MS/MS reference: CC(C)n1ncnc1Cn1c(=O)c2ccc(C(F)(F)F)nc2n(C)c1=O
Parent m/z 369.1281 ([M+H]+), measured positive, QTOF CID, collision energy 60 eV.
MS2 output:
high: 82.0410 182.0532 203.0435 228.0387 246.0492. mid: 128.0312 155.0420 171.0172 175.0484 176.0326 183.0371 202.0595. low: 146.0221 194.0169 201.0273 258.0492.
Ion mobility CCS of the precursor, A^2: 179.6
